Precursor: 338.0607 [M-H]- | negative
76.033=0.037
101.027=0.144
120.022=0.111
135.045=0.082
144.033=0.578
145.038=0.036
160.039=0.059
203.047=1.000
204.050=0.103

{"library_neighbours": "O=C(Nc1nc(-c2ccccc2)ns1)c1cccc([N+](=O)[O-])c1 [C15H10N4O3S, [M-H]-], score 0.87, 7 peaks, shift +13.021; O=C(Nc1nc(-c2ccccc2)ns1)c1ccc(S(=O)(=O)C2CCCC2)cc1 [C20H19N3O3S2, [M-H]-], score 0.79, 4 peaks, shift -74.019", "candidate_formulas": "C17H13N3O3S (+0.6 ppm), C10H13N9OS2 (-1.4 ppm), C16H18ClNO3S (-4.8 ppm), C14H12ClF2N5O (-5.5 ppm), C11H15F2N3O5S (-6.1 ppm); 93 CHNOPSFCl formulas within 10 ppm", "formula": "C17H13N3O3S", "fragments": "160.039 C9H6NO2-; 135.045 C8H7O2-; 101.027 C7H3N-", "rdbe": "13", "smiles": "O(C)C(=O)c1cccc(C(=O)Nc2nnc(-c3ccccc3)s2)c1", "name": "methyl 3-[(5-phenyl-1,3,4-thiadiazol-2-yl)carbamoyl]benzoate", "instrument": "Bruker timsTOF Pro 2", "collision_energy": "60 eV", "ccs": "184.9"}
